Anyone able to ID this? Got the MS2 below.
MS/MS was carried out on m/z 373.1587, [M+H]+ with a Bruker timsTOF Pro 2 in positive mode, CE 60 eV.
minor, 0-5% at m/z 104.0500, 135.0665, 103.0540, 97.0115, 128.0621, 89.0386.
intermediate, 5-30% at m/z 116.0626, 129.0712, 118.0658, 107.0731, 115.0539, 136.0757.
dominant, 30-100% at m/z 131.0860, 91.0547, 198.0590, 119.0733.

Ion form [M+H]+; neutral M computed as 373.1587 - 1.0073 = 372.1514.
Accurate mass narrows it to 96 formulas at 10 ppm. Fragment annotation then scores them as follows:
C13H24N8OS2 -0.1 ppm, 100%
C20H24N2O3S +1.8 ppm, 100%
C12H20N8O6 +2.3 ppm, 100%
C21H17FN6 +4.2 ppm, 100%
Spectrum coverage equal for C20H24N2O3S and C12H20N8O6. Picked C20H24N2O3S, +1.8 ppm, RDBE 10.
What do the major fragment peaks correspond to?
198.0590 C9H12NO2S+, loss of C11H13NO
131.0860 C10H11+, loss of C10H14N2O3S
119.0733 C8H9N+, loss of C12H16NO3S
116.0626 C9H8+, loss of C11H17N2O3S
91.0547 C7H7+, loss of C13H18N2O3S; benzyl/tropylium
Suggested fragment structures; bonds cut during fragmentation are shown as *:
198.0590 *CNc1cc(S(C)(=O)=O)ccc1C
131.0860 *C1CCCc2ccccc21
119.0733 *CNc1cc(*)ccc1C
116.0626 *CCCc1ccccc1*
Final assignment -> 2-[(5-methanesulfonyl-2-methylphenyl)amino]-N-(1,2,3,4-tetrahydronaphthalen-1-yl)acetamide, C20H24N2O3S, Cc1ccc(S(C)(=O)=O)cc1NCC(=O)NC1CCCc2ccccc21
